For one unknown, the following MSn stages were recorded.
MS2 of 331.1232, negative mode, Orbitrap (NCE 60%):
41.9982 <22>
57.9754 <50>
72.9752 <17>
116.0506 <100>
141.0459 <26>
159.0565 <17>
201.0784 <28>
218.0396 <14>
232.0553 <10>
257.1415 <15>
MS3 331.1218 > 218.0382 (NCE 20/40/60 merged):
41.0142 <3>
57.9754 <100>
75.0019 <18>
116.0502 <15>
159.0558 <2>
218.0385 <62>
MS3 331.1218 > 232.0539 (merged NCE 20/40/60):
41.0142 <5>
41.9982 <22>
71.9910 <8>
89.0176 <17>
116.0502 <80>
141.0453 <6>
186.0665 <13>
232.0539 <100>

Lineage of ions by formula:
C16H19N4O2S- -(C6H11NO)-> C10H8N3OS-
C16H19N4O2S- -(C5H9NO)-> C11H10N3OS-
adduct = [M-H]-
formula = C16H20N4O2S
smiles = c1(N)[nH]c(SCC(=O)NC(C)(C)C)nc(=O)c1-c1ccccc1
